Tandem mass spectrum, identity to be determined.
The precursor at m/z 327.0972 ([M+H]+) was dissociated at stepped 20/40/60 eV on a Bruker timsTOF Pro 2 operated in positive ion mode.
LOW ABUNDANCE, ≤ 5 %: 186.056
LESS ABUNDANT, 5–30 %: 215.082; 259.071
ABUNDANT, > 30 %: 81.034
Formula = C17H14N2O5
Smiles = O=C1c2ccccc2N2C(=O)CCC2(C(=O)O)N1Cc1ccco1
